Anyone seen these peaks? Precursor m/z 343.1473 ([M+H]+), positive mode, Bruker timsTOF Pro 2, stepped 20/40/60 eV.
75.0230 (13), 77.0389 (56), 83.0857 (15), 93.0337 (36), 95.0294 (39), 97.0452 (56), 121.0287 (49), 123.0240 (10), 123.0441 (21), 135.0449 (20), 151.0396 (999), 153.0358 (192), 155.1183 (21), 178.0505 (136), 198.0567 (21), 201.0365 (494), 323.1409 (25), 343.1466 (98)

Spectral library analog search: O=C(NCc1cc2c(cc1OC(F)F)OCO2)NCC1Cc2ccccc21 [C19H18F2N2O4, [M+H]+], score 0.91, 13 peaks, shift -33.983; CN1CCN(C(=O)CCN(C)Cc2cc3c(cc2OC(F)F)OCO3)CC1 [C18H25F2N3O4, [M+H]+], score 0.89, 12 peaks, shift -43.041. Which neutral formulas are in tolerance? C16H20F2N2O4 (+2.7 ppm), C7H19F5N8S (+7.8 ppm), C22H18N2O2 (+9.3 ppm); 66 CHNOPSFCl formulas within 10 ppm. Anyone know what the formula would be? C16H20F2N2O4. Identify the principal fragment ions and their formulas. 201.0365 C9H7F2O3+, 121.0287 C7H5O2+, 77.0389 C6H5+. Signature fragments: 77.0389 = phenyl. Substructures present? urea, benzene ring. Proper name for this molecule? 1-cyclohexyl-3-{[6-(difluoromethoxy)-1,3-dioxaindan-5-yl]methyl}urea. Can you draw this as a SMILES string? O=C(NCc1cc2c(cc1OC(F)F)OCO2)NC1CCCCC1.
